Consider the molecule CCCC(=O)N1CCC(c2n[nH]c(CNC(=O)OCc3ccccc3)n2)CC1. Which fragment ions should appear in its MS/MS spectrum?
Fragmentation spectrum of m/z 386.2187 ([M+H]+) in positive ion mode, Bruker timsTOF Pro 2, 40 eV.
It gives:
strong (>30%): 91.055
medium (5-30%): 272.188 255.161 180.126 153.114
weak (<5%): 253.146 224.115 208.120
CCS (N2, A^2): 187.8
